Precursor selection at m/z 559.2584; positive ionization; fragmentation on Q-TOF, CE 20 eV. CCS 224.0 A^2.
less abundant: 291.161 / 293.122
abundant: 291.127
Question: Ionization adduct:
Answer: [2M+Na]+
Question: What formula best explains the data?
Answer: C12H20N4OS
